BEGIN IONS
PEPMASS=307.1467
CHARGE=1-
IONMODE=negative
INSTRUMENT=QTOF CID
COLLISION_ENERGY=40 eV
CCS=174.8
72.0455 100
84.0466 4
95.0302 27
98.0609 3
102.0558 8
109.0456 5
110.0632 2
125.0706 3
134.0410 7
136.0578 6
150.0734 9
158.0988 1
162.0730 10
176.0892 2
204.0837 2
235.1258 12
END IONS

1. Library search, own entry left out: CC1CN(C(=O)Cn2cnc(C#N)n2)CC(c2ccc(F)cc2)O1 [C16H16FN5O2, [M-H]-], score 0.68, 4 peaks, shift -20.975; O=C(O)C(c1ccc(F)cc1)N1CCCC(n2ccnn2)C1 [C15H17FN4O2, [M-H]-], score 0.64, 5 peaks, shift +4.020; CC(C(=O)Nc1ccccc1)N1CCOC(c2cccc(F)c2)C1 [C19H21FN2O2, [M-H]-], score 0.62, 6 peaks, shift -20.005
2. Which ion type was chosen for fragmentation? [M-H]-
3. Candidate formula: C16H21FN2O3
4. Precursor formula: C16H20FN2O3-
5. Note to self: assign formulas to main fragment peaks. 235.1258 C13H16FN2O-; 95.0302 C6H4F-; 72.0455 C3H6NO-
6. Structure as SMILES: c1(CN2CCCC2C(=O)N(C)CCC(=O)O)ccc(F)cc1
